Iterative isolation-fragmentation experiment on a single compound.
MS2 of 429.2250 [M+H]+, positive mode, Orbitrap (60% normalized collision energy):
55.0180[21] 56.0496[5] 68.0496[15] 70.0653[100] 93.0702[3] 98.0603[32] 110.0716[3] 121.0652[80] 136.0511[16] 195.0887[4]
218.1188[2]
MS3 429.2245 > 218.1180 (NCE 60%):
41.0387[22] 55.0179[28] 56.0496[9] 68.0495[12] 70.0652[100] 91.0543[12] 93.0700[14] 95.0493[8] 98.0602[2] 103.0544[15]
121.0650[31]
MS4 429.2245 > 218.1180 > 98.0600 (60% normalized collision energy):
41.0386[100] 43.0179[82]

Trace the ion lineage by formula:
C21H29N6O4+ -(C8H13N5O2)-> C13H16NO2+ -(C8H8O)-> C5H8NO+
Formula: C21H28N6O4
Smiles: CNC(=O)Cn1nc(NC(=O)NC(C)c2ccc(OCC(=O)NC3CC3)cc2)cc1C
